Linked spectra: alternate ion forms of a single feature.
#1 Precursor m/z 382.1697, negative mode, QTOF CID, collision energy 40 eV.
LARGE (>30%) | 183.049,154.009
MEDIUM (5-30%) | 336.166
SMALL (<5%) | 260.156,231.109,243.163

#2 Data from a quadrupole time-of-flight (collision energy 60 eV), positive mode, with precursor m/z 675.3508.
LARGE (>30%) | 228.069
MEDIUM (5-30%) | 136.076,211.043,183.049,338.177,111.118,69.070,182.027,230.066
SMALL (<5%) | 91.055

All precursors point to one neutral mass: 337.1715 from 382.1697 as [M+HCOO]-; 337.1718 from 675.3508 as [2M+H]+.
FORMULA: C18H27NO3S
FRAGMENTS: from the [2M+H]+ precursor, 338.177 C18H28NO3S+, 228.069 C10H14NO3S+, 211.043 C10H11O3S+, 183.049 C9H11O2S+, 136.076 C8H10NO+
NAME: N-(2,6-dimethylcyclohexyl)-2-[4-(ethanesulfonyl)phenyl]acetamide
SMILES: CCS(=O)(=O)c1ccc(CC(=O)NC2C(C)CCCC2C)cc1
